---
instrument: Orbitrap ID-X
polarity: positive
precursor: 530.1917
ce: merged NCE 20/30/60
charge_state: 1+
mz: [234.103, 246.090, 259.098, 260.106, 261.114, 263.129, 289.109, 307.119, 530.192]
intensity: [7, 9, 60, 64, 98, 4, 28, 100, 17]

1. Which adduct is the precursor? [M+H]+
2. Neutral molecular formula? C28H22F3N7O
3. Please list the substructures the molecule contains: amide; aniline nitrogen; benzene ring; pyridine; imidazole; pyrimidine; trifluoromethyl
4. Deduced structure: Cc1cn(-c2cc(NC(=O)c3ccc(C)c(Nc4nccc(-c5cccnc5)n4)c3)cc(C(F)(F)F)c2)cn1
5. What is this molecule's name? Nilotinib
